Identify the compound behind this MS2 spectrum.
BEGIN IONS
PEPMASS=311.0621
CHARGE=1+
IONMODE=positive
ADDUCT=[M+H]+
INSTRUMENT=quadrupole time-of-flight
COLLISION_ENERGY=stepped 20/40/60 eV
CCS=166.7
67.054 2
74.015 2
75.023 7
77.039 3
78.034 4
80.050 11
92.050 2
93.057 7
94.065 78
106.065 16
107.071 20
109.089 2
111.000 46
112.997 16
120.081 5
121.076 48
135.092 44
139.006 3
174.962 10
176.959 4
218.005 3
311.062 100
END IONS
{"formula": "C14H15ClN2O2S", "groups": "sulfonamide, benzene ring, aryl chloride", "name": "2-(4-chlorobenzenesulfonyl)-1-methyl-1H,2H,3H,4H-pyrrolo[1,2-a]pyrazine", "smiles": "S(=O)(=O)(c1ccc(Cl)cc1)N1CCn2cccc2C1C"}
